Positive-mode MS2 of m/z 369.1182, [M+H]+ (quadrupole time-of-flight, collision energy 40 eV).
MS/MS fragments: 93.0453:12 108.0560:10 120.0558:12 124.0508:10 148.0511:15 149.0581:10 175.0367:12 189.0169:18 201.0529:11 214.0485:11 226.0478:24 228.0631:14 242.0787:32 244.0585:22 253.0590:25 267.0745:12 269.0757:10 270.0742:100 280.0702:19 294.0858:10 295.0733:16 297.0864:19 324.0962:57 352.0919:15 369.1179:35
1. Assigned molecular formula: C16H15F3N4O3
2. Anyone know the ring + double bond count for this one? 10
3. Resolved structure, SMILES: NC(=O)c1cnc(N2CCOC(c3cccc(OC(F)(F)F)c3)C2)cn1
